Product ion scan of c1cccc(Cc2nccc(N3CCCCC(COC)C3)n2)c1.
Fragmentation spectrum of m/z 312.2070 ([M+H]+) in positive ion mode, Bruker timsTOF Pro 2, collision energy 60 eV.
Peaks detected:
above 30% of base peak: 91.055 [C7H7+], 169.077 [C11H9N2+], 184.088 [C11H10N3+], 198.104 [C12H12N3+], 212.119 [C13H14N3+] | 5-30%: 80.051 [C5H6N+], 81.046 [C4H5N2+], 171.091 [C11H11N2+], 185.109 [C12H13N2+], 186.104 [C11H12N3+], 197.106, 210.104 [C13H12N3+], 224.119 [C14H14N3+], 226.135 [C14H16N3+], 238.135 [C15H16N3+], 266.167 [C17H20N3+]
